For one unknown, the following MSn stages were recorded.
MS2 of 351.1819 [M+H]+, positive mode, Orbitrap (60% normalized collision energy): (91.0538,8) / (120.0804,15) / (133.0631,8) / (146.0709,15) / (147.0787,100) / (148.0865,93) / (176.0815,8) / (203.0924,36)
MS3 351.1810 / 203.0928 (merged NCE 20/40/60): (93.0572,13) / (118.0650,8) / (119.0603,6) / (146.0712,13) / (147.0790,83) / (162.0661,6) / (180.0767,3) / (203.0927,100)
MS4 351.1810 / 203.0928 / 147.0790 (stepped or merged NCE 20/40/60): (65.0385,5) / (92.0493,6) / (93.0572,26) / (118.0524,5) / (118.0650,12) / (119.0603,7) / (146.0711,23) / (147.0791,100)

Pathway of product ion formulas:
C20H23N4O2+, minus C10H12O gives C10H11N4O+, minus C2H2NO gives C8H9N3+
Question: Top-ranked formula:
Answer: C20H22N4O2
Question: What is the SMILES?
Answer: c1c(C)nc2n[nH]c(C)c2c1C(=O)N1CCC(CO)(c2ccccc2)C1
